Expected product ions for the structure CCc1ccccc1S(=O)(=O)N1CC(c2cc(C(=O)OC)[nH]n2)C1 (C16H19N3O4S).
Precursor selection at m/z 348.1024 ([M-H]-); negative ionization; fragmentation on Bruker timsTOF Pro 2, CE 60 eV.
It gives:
5-30%: 63.964 77.966 77.979 91.019 93.046 121.040 121.065 139.050 | >30%: 78.974 79.982 149.006 151.051 163.039 169.034 178.062 184.044
Collision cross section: 183.5
